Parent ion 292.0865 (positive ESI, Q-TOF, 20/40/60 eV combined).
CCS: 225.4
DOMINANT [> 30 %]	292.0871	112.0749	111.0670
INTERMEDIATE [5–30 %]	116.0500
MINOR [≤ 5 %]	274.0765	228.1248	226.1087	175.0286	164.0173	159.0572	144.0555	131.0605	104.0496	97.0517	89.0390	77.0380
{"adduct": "[M+H]+", "precursor_ion": "C12H14N5O2S+", "formula": "C12H13N5O2S", "smiles": "CCc1n[nH]c(NS(=O)(=O)c2cccc(CC#N)c2)n1"}
